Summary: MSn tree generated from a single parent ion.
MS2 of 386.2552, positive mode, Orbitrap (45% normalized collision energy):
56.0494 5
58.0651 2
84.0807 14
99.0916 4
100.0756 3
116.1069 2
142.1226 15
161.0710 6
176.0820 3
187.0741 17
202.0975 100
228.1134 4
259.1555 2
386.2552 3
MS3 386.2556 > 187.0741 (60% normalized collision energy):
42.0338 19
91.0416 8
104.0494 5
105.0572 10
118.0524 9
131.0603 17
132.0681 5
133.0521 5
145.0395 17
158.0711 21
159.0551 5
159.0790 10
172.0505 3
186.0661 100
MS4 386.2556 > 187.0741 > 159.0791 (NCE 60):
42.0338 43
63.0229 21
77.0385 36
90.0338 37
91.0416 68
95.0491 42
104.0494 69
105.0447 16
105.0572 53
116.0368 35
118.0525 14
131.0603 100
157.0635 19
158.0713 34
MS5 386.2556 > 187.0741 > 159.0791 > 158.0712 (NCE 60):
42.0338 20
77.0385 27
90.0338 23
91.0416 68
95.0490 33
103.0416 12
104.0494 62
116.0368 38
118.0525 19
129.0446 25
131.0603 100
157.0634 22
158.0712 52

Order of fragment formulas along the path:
C21H32N5O2+ -(C11H23N2O)-> C10H9N3O+ -(CO)-> C9H9N3+ -(H)-> C9H8N3+
Ionized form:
[M+H]+
Which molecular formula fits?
C21H31N5O2
Report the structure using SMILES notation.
COc1cccc2ncnc(N3CCN(CC4CN(C(C)C)CCO4)CC3)c12
